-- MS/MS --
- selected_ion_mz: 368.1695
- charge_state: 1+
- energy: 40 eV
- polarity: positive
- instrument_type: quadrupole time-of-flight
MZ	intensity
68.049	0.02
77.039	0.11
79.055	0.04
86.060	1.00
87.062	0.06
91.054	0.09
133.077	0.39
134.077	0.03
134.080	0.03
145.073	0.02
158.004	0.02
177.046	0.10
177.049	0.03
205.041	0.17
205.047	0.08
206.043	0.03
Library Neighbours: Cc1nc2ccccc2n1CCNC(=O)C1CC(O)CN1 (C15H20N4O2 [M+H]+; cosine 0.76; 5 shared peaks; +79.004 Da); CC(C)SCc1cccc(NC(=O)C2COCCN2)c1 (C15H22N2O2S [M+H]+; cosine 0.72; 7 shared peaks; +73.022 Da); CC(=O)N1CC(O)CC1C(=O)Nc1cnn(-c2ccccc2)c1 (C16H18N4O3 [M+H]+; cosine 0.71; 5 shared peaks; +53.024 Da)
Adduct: [M+Na]+
Neutral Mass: 345.1801
Formula: C17H23N5O3
Precursor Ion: C17H23N5NaO3+
Fragments: 133.077 C8H9N2+, 91.054 C7H7+, 86.060 C4H8NO+, 79.055 C6H7+, 77.039 C6H5+
Groups: amide; morpholine; alkyne
Smiles: C#CCCC1(CCC(=O)N2CCOCC2c2noc(C(C)C)n2)N=N1
